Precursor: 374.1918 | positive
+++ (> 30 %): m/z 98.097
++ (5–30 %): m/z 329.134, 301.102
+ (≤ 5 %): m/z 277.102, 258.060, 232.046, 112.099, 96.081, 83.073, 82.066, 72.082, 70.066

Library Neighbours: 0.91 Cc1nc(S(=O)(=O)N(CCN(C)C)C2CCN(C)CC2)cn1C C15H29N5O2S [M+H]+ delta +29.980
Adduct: [M+H]+
Formula: C17H28FN3O3S
Precursor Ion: C17H29FN3O3S+
Fragments: 329.134 C15H22FN2O3S+, 301.102 C13H18FN2O3S+, 98.097 C6H12N+, 96.081 C6H10N+, 70.066 C4H8N+
Smiles: S(=O)(=O)(c1cccc(OC)c1F)N(CCN(C)C)C1CCN(C)CC1
Instrument: Bruker timsTOF Pro 2
Collision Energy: 40 eV
Ccs: 183.8
